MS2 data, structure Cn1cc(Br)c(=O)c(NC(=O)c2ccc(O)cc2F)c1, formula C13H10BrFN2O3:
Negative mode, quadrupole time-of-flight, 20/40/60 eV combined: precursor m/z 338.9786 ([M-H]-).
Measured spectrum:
m/z;Abund
78.919;0.39
91.019;0.04
110.018;0.03
111.026;0.49
185.943;0.14
200.967;0.09
338.979;1.00
